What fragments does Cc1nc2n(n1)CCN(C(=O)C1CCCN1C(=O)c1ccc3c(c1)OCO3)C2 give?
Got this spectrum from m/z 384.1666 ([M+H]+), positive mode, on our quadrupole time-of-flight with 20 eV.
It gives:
s 30-100%	149.024 [C8H5O3+] 218.082 [C12H12NO3+] 246.077 [C14H8N5+]
m 5-30%	384.167 [C19H22N5O4+]
